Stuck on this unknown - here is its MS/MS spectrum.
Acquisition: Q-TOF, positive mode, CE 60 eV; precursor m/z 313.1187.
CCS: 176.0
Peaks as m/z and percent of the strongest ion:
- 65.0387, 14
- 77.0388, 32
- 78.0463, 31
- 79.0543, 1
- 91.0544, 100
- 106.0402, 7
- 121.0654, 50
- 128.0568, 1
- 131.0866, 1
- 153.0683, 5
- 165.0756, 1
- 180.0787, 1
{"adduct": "[M+H]+", "fragments": "121.0654 C8H9O+; 91.0544 C7H7+; 77.0388 C6H5+", "formula": "C17H16N2O4", "class": "Organoheterocyclic compounds / Benzoxazoles", "groups": "amide; methoxy; benzene ring", "smiles": "C(C(=O)NCc1cccc(OC)c1)n1c(=O)oc2ccccc21"}
